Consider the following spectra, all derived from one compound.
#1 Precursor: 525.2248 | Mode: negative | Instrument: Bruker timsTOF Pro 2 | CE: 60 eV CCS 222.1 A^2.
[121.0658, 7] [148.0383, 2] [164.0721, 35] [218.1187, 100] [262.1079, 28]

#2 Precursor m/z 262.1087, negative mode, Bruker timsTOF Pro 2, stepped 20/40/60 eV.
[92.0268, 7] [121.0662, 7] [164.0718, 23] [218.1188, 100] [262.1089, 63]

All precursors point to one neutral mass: 263.1160 from 525.2248 as [2M-H]-, 263.1160 from 262.1087 as [M-H]-.
FORMULA: C14H17NO4
FRAGMENTS: from the [M-H]- precursor, 218.1188 C13H16NO2-; 164.0718 C9H10NO2-; 121.0662 C8H9O-; 92.0268 C6H4O-
SMILES: CCOc1cccc(C(=O)N2CCC(C(=O)O)C2)c1
NAME: 1-(3-ethoxybenzoyl)pyrrolidine-3-carboxylic acid
